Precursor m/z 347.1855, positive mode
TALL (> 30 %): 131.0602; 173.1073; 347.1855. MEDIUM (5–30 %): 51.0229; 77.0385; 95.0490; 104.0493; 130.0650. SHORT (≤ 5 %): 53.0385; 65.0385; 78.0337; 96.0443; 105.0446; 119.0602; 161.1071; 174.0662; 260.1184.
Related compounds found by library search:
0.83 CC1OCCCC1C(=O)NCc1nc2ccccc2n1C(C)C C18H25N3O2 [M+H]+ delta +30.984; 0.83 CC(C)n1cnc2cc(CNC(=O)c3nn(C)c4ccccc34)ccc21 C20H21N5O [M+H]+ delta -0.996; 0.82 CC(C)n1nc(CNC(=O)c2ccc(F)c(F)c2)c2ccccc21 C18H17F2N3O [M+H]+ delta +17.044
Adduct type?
[M+H]+
Computed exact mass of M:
346.1794
What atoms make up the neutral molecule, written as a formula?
C21H22N4O
Product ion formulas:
173.1073 C11H13N2+; 131.0602 C8H7N2+; 130.0650 C9H8N+; 119.0602 C7H7N2+; 77.0385 C6H5+
What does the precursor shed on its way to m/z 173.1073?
C10H10N2O
So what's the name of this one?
2-(1H-INDOL-3-YL)-N-{[1-(PROPAN-2-YL)-1H-1,3-BENZODIAZOL-5-YL]METHYL}ACETAMIDE
Annotated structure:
CC(C)n1cnc2cc(CNC(=O)Cc3c[nH]c4ccccc34)ccc21
Instrument:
Orbitrap ID-X, MSn scans merged into one pseudo-MS2
Collision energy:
merged NCE 20/40/45/60
